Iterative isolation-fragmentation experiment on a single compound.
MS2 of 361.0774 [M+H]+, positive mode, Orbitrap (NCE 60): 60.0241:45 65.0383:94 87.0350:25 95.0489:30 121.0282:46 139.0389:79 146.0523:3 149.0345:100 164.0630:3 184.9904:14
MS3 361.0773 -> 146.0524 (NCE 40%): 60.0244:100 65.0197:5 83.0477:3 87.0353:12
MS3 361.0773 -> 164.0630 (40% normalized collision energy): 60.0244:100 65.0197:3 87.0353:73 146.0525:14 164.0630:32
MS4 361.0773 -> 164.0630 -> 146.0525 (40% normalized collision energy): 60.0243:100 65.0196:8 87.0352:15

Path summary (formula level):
C13H15F2N4O4S+ -(C8H9NO4S)-> C5H6F2N3+
Best-fit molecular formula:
C13H14F2N4O4S
Molecule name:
4-({[1-(2,2-difluoroethyl)-1H-1,2,4-triazol-5-yl]methyl}(methyl)sulfamoyl)benzoic acid
Predicted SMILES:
CN(Cc1ncnn1CC(F)F)S(=O)(=O)c1ccc(C(=O)O)cc1
